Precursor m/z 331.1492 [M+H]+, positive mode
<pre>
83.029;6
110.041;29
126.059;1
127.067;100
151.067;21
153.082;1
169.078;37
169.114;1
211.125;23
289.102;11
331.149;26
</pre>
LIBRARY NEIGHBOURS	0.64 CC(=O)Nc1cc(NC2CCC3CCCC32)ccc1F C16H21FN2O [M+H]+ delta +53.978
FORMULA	C15H23FN2O3S
SMILES	CC(C)Nc1cc(F)ccc1NC(=O)CS(=O)(=O)C(C)(C)C
INSTRUMENT	Bruker timsTOF Pro 2
COLLISION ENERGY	20/40/60 eV combined
CCS	174.1
